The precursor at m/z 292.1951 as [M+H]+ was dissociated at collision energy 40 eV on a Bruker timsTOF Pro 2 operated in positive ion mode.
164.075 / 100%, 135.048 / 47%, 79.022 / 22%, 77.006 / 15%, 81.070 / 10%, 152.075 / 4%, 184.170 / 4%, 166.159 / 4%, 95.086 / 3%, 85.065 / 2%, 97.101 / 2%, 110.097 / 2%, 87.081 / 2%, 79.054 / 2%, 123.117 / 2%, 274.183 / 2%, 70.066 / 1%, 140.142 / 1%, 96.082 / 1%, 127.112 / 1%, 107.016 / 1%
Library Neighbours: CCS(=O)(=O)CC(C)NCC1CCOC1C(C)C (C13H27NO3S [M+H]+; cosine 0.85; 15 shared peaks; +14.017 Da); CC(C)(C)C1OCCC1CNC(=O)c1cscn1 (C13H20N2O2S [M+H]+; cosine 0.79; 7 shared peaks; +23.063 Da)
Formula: C14H29NO3S
Precursor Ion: C14H30NO3S+
Groups: sulfone, secondary amine
Smiles: CCS(=O)(=O)CC(C)NCC1CCOC1C(C)(C)C
Name: {[(2S,3R)-2-tert-butyloxolan-3-yl]methyl}[1-(ethanesulfonyl)propan-2-yl]amine
